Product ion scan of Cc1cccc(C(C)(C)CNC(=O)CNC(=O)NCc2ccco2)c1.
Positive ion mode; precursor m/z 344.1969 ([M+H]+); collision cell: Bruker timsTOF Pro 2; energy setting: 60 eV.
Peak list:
77.039:5.0 (C6H5+)|79.055:6.7 (C6H7+)|81.034:18.3 (C5H5O+)|103.055:4.7|105.070:100.0|119.086:7.6 (C9H11+)|147.118:2.5 (C11H15+)
Collision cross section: 188.7
